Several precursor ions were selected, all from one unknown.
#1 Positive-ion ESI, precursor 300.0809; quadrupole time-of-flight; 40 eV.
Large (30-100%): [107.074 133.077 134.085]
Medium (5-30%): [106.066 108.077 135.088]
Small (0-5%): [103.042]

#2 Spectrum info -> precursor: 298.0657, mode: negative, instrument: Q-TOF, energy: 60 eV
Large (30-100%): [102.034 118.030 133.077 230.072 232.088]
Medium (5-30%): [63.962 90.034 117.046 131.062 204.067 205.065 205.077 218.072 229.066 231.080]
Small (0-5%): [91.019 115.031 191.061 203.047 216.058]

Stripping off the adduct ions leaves 299.0736 from 300.0809 as [M+H]+, 299.0730 from 298.0657 as [M-H]-.
formula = C15H13N3O2S
fragments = from the [M+H]+ precursor, 134.085 C8H10N2+, 133.077 C8H9N2+, 107.074 C7H9N+, 106.066 C7H8N+
smiles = N#Cc1cccc(S(=O)(=O)Nc2ccc3c(c2)CCN3)c1
